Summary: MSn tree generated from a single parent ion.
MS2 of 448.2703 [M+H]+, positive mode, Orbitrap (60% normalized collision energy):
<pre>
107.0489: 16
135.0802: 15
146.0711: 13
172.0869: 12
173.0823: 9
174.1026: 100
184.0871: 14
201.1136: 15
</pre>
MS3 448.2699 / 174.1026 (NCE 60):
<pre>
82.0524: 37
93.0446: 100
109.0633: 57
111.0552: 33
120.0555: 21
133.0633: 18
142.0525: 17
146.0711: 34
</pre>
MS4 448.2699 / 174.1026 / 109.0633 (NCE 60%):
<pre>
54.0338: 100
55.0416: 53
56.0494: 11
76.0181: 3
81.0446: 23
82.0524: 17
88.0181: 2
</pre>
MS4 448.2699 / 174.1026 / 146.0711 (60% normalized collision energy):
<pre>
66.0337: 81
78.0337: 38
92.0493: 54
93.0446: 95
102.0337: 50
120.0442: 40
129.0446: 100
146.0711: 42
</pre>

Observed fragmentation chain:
C26H34N5O2+, minus C16H22N2O2 gives C10H12N3+, minus C2H4 gives C8H8N3+
Which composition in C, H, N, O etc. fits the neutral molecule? C26H33N5O2
Structure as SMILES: CCOc1ccc(CC(=O)N2CCC3(CC2)Nc2cccnc2N=C3NC2CCCC2)cc1
Compound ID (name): 1-[3'-(CYCLOPENTYLAMINO)-1'H-SPIRO[PIPERIDINE-4,2'-PYRIDO[2,3-B]PYRAZIN]-1-YL]-2-(4-ETHOXYPHENYL)ETHAN-1-ONE
